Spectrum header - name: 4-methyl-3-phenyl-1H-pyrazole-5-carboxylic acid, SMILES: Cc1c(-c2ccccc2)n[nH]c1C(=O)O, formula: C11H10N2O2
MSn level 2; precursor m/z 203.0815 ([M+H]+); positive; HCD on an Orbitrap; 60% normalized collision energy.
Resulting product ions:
(54.0337, 2)
(77.0383, 6) (C6H5+)
(79.0289, 3) (C4H3N2+)
(89.0384, 7)
(91.0540, 9)
(95.0490, 12)
(103.0540, 100)
(104.0493, 16)
(105.0446, 3)
(116.0493, 6)
(117.0572, 3)
(128.0620, 20)
(129.0698, 4)
(130.0651, 33)
(140.0495, 11) (C10H6N+)
(142.0526, 3) (C9H6N2+)
(145.0648, 4)
(155.0605, 4) (C10H7N2+)
(185.0711, 4) (C11H9N2O+)
(203.0818, 8) (C11H11N2O2+)
